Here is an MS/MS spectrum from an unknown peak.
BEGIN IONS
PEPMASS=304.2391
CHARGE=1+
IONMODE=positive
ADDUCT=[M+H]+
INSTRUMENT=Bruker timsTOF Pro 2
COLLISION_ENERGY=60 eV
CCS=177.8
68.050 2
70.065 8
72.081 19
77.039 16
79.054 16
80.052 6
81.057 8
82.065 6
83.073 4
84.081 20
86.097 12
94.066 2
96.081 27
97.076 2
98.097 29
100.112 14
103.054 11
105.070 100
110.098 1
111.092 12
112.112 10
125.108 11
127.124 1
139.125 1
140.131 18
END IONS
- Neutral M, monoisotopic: 303.2311
- Parent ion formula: C18H30N3O+
- m/z 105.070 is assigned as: C8H9+
- Which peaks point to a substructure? 77.039 = phenyl
- Neutral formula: C18H29N3O
- Degrees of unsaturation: 6
- What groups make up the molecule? amide, tertiary amine, benzene ring
- Canonical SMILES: CCN1CCCN(CC(=O)NCc2cccc(C)c2)C(C)C1
